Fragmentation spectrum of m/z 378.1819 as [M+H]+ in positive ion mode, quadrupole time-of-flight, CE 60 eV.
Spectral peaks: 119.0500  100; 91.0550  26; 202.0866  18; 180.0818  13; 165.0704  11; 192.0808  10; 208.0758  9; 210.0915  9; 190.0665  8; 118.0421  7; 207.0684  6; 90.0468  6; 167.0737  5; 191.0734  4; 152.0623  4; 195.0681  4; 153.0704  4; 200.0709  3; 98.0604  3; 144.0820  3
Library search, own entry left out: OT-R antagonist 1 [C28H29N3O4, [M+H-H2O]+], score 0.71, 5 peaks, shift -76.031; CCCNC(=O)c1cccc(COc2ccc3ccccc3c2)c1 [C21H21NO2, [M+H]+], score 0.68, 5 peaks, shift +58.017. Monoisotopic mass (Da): 377.1739. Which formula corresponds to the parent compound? C22H23N3O3. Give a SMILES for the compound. N(C(=O)c1cccc(NC(=O)c2cccc(CN3CCCC3=O)c2)c1)C1CC1.
